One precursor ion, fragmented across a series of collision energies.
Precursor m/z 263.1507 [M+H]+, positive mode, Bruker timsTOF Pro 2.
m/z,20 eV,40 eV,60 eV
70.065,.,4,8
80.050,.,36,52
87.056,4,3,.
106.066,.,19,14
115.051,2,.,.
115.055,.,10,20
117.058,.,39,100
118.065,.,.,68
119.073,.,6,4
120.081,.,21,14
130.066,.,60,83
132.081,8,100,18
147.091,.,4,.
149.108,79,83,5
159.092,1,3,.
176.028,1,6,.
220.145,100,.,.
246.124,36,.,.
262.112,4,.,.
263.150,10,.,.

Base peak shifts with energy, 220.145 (C12H18N3O+) first, then 117.058 (C8H7N+) at the top of the ramp.
1. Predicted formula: C13H18N4O2
2. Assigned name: {1-oxo-1-[2-(pyridin-3-yl)pyrrolidin-1-yl]propan-2-yl}urea
3. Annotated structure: N(C(N)=O)C(C)C(=O)N1CCCC1c1cccnc1
